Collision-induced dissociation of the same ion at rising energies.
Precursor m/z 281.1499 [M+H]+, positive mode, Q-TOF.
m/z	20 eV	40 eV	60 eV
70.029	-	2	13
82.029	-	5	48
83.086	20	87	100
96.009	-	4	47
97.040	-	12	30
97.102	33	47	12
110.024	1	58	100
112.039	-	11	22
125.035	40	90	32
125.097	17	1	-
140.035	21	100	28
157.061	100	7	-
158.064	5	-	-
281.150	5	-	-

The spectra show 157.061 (C6H9N2O3+) as the strongest signal at low energy, with 83.086 (C6H11+) taking its place at high energy.
Q: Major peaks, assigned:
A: 157.061 C6H9N2O3+; 140.035 C6H6NO3+; 125.097 C8H13O+; 125.035 C5H5N2O2+; 112.039 C5H6NO2+; 110.024 C5H4NO2+; 97.102 C7H13+; 97.040 C4H5N2O+
Q: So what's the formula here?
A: C14H20N2O4
Q: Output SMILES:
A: O=C(OC)c1ncoc1CNC(=O)CC1(C)CCCC1
